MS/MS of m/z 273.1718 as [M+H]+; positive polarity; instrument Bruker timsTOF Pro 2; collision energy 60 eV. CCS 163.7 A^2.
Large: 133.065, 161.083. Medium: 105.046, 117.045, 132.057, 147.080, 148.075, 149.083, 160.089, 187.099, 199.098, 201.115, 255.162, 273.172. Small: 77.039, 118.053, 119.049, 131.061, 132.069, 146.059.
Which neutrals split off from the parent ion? H2O (water) to 255.162
What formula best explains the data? C15H20N4O
In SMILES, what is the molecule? Cn1ncc2c(N3CC4CCC(O)CC4C3)ccnc21
